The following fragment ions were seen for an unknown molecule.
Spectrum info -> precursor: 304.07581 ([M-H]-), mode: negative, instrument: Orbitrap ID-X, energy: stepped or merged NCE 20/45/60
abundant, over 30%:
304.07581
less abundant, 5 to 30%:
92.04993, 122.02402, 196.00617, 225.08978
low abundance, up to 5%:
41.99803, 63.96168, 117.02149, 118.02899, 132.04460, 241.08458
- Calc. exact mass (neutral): 305.0834
- The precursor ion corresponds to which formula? C14H14N3O3S-
- Neutral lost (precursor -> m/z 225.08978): CH3O2S
- Which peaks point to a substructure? 41.99803 = cyanate
- Proposed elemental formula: C14H15N3O3S
- Detected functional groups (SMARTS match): amide, benzene ring, pyrimidine
- Translate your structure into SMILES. Cc1cc(C)nc(C(=O)Nc2ccc(S(C)(=O)=O)cc2)n1
